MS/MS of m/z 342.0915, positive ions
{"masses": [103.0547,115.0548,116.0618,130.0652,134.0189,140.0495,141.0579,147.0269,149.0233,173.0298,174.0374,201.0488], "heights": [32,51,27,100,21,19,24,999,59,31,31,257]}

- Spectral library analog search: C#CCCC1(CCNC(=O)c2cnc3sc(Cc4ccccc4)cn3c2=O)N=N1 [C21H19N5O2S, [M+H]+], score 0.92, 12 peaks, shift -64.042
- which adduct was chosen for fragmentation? [M+H]+
- Formulas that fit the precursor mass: C11H14F3N3O6 (+2.2 ppm), C17H15N3O3S (+2.4 ppm), C16H17ClFNO4 (+3.5 ppm), C18H8FN7 (+5.0 ppm), C11H20ClN3O5S (+8.8 ppm); 86 CHNOPSFCl formulas within 10 ppm
- Formula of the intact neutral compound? C17H15N3O3S
- Canonical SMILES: O=c1c(C(=O)N2CC(O)C2)cnc2sc(Cc3ccccc3)cn12
- Identify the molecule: 2-benzyl-6-(3-hydroxyazetidine-1-carbonyl)-5H-[1,3]thiazolo[3,2-a]pyrimidin-5-one
- Instrument: Bruker timsTOF Pro 2
- CE: 60 eV
- CCS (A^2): 180.8
